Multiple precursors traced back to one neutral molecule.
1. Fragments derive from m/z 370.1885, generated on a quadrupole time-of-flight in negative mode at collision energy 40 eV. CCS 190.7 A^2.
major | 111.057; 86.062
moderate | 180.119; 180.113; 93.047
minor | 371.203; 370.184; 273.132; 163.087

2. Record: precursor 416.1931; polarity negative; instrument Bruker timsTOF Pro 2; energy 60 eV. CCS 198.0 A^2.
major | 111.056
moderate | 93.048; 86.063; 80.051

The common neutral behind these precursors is 371.1958 from 370.1885 as [M-H]-, 371.1949 from 416.1931 as [M+HCOO]-.
1. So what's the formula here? C19H25N5O3
2. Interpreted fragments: from the [M-H]- precursor, 180.113 C9H14N3O-; 111.057 C5H7N2O-; 93.047 C5H5N2-; 86.062 C4H8NO-
3. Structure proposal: CC(C)c1nc(C2CCCN2C(=O)NCCNC(=O)c2ccccc2)no1
